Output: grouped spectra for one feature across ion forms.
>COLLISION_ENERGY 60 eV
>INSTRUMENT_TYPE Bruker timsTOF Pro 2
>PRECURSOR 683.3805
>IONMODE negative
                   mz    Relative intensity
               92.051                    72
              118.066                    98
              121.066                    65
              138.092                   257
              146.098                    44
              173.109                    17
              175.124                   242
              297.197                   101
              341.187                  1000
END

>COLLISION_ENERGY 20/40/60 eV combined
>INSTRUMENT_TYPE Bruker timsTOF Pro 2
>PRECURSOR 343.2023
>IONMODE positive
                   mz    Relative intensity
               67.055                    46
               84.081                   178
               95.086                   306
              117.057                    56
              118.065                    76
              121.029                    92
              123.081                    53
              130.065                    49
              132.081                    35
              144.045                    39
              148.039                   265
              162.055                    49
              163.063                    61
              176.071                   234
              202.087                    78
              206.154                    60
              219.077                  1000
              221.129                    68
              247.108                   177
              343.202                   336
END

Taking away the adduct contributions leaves 342.1939 from 683.3805 as [2M-H]-; 342.1950 from 343.2023 as [M+H]+.
From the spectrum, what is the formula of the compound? C20H26N2O3. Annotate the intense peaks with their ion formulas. from the [M+H]+ precursor, 219.077 C11H11N2O3+; 176.071 C10H10NO2+; 148.039 C8H6NO2+; 95.086 C7H11+; 84.081 C5H10N+. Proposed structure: O=C(O)c1cccc(NC2CCN(C(=O)C(C3CC3)C3CC3)CC2)c1.
